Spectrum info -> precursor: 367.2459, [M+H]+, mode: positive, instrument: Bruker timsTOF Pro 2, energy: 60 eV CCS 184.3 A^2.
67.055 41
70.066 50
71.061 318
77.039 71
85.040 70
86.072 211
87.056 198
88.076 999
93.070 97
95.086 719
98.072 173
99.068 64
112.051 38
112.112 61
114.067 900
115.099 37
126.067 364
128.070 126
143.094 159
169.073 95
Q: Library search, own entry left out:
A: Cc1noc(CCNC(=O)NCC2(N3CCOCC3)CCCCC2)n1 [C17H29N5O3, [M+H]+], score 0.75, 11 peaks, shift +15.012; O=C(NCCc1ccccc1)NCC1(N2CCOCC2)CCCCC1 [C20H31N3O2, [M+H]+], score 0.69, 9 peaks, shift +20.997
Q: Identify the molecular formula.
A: C17H30N6O3
Q: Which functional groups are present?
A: tertiary amine, urea, morpholine
Q: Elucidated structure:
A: CN(C)c1noc(CNC(=O)NCC2(N3CCOCC3)CCCCC2)n1
Q: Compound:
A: 3-{[3-(dimethylamino)-1,2,4-oxadiazol-5-yl]methyl}-1-{[1-(morpholin-4-yl)cyclohexyl]methyl}urea
